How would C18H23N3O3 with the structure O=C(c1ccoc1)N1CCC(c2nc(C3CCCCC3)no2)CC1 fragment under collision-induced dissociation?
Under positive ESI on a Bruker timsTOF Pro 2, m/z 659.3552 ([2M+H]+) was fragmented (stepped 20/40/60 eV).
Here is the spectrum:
95.013:22 125.110:2 178.088:10 330.182:100
Ion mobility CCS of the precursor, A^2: 271.1
